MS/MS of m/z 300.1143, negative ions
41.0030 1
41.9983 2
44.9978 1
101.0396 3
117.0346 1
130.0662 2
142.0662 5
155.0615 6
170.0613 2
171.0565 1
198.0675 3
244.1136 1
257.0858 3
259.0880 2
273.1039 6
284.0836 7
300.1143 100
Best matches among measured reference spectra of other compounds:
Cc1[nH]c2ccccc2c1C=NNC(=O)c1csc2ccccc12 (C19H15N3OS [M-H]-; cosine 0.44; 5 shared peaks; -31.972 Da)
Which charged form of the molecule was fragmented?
[M-H]-
Which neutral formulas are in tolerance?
C19H15N3O (+0.2 ppm), C9H13F2N9O (+1.5 ppm), C11H19N5O3S (+2.4 ppm), C10H24ClN3O3S (-3.7 ppm); 18 CHNOPSFCl formulas within 5 ppm
Give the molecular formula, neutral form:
C19H15N3O
Exercise: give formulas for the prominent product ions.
284.0836 C18H10N3O-
RDB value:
14
What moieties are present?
benzene ring, pyrazole, pyrimidine
Identify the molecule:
2-methyl-3,5-diphenylpyrazolo[1,5-a]pyrimidin-7-ol
Proposed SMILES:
Cc1[nH]n2c(=O)cc(-c3ccccc3)nc2c1-c1ccccc1
Instrument:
Orbitrap ID-X
Energy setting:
NCE 20/60/75 merged
